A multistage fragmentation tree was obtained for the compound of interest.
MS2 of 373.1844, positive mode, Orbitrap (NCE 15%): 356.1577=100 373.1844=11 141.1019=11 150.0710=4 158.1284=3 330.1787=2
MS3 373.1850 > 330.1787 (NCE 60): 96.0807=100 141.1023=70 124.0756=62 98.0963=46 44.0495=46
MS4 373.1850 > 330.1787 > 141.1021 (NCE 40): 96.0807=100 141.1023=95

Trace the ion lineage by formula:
C17H24F3N4O2+ -(CHNO)-> C16H23F3N3O+ -(C9H10F3N)-> C7H13N2O+
- Fragmented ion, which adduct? [M+H]+
- Proposed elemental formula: C17H23F3N4O2
- Structure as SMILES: c1ccc(C(F)(F)F)c(CCNC(=O)N2CCCC(CNC(N)=O)C2)c1
